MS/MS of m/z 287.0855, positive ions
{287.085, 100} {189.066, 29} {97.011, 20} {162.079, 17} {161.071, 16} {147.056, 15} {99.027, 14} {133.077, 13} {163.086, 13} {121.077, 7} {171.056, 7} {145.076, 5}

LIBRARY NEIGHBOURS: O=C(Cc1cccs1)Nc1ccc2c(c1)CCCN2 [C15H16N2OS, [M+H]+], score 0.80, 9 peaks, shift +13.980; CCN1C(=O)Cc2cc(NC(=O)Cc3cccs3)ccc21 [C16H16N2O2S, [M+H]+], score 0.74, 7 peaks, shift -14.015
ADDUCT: [M+H]+
CANDIDATE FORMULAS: C23H10 (-0.1 ppm), C15H14N2O2S (+2.2 ppm), C7H18N4O4S2 (+4.5 ppm), C15H11FN2O3 (+10.0 ppm); 43 CHNOPSFCl formulas within 10 ppm
FORMULA: C15H14N2O2S
FRAGMENTS: 189.066 C10H9N2O2+; 163.086 C9H11N2O+; 162.079 C9H10N2O+; 161.071 C9H9N2O+; 147.056 C8H7N2O+; 133.077 C8H9N2+; 99.027 C5H7S+; 97.011 C5H5S+
GROUPS: amide; lactam; benzene ring; thiophene
SMILES: O=C(Cc1cccs1)Nc1ccc2c(c1)CCC(=O)N2
NAME: N-(2-oxo-1,2,3,4-tetrahydroquinolin-6-yl)-2-(thiophen-2-yl)acetamide
INSTRUMENT: Bruker timsTOF Pro 2
COLLISION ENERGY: stepped 20/40/60 eV
CCS: 174.5
